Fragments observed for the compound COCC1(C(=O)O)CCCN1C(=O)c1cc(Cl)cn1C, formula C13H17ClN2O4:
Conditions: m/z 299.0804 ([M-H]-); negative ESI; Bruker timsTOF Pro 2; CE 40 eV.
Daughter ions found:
| m/z | rel. int. | ion |
|---|---|---|
| 80.050 | 2 | C5H6N- |
| 82.066 | 4 | C5H8N- |
| 89.998 | 13 | C5NO- |
| 98.987 | 3 |  |
| 99.995 | 15 | C4H3ClN- |
| 108.045 | 8 | C6H6NO- |
| 114.011 | 100 | C5H5ClN- |
| 139.991 | 15 | C6H3ClNO- |
| 155.001 | 5 | C6H4ClN2O- |
| 173.073 | 3 | C10H9N2O- |
| 195.034 | 3 | C9H8ClN2O- |
| 223.064 | 71 | C11H12ClN2O- |
Ion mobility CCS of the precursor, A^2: 165.2
